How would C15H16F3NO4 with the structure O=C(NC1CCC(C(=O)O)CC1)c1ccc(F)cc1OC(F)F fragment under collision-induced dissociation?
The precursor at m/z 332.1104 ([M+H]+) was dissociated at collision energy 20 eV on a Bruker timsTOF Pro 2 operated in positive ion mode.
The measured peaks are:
81.070:111[C6H9+] 109.065:94[C7H9O+] 127.076:69[C7H11O2+] 139.020:178 186.037:999 206.043:55[C8H7F3NO2+] 312.105:379[C15H16F2NO4+] 332.111:364[C15H17F3NO4+]
Collision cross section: 174.5
